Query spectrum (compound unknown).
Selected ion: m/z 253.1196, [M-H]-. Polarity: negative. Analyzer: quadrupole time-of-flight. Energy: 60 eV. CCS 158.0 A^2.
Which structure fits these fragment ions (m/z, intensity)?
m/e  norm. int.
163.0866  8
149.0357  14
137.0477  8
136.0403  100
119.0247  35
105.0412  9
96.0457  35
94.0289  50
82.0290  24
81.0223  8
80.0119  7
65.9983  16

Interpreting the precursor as [M-H]- gives M = 253.1196 + 1.0073, i.e. 254.1269 Da.
10 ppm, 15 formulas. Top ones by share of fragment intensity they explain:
C12H18N2O4 +0.9 ppm, 97%
C10H20F2N2OS +1.7 ppm, 21%
C13H14N6 -4.4 ppm, 40%
C10H23O5P -5.6 ppm, 7%
C10H15FN6O -8.9 ppm, 97%
Candidate C12H18N2O4 preferred (+0.9 ppm, RDBE 5); candidates such as C10H15FN6O achieve the same coverage only with more heteroatom kinds.
Fragment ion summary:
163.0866 C9H11N2O-, loss of C3H6O3
149.0357 C7H5N2O2-, loss of C5H12O2
137.0477 C7H7NO2-, loss of C5H10NO2
136.0403 C7H6NO2-, loss of C5H11NO2
119.0247 C6H3N2O-, loss of C6H14O3
96.0457 C5H6NO-, loss of C7H11NO3
94.0289 C5H4NO-, loss of C7H13NO3
82.0290 C4H4NO-, loss of C8H13NO3
81.0223 C4H3NO-, loss of C8H14NO3
Possible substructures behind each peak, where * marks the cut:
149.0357 *CN(*)C(=O)c1c(C)noc1C
96.0457 *c1c(C)noc1C
94.0289 *c1c(C)noc1C
Best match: 2-[N-(butan-2-yl)-1-(3,5-dimethyl-1,2-oxazol-4-yl)formamido]acetic acid (C12H18N2O4), SMILES CCC(C)N(CC(=O)O)C(=O)c1c(C)noc1C
Stereochemical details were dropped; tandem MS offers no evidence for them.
